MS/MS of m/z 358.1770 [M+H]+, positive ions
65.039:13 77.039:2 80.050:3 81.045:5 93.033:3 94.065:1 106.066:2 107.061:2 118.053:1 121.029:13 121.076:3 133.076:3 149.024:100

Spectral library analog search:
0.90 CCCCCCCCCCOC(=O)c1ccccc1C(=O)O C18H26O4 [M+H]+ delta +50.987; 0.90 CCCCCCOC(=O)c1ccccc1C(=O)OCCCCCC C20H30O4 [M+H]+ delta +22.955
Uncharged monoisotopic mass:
357.1689
Elemental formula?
C19H23N3O4
Give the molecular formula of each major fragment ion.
149.024 C8H5O3+; 121.029 C7H5O2+; 65.039 C5H5+
Which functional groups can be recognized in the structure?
amide, alcohol, benzene ring, pyrrolidine, pyrazole
Candidate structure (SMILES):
CC(C)n1cc(C2CN(C(=O)c3cccc4c3OCO4)CC2CO)cn1
What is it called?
[(3S,4R)-1-(1,3-dioxaindane-4-carbonyl)-4-[1-(propan-2-yl)-1H-pyrazol-4-yl]pyrrolidin-3-yl]methanol
MS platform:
Bruker timsTOF Pro 2
CE:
60 eV
CCS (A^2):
189.6
